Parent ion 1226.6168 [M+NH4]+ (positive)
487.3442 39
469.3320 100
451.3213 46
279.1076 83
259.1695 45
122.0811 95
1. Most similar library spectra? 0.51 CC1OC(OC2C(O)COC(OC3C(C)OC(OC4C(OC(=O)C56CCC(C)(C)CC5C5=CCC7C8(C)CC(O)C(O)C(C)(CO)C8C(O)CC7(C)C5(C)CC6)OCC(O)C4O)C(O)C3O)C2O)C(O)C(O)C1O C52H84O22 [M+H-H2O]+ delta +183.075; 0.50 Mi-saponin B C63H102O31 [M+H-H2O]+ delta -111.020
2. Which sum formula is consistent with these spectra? C57H92O27
3. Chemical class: Terpene glycosides
4. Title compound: Butyroside A
5. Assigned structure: CC1OC(OC2C(OC(=O)C34CCC(C)(C)CC3C3=CCC5C6(C)CC(O)C(OC7OC(CO)C(O)C(O)C7O)C(C)(CO)C6C(O)CC5(C)C3(C)CC4)OCC(O)C2O)C(O)C(O)C1OC1OCC(O)C(OC2OCC(O)(CO)C2O)C1O
6. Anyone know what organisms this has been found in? Diploknema butyracea, Argania spinosa
7. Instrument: Orbitrap ID-X
8. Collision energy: NCE 15%
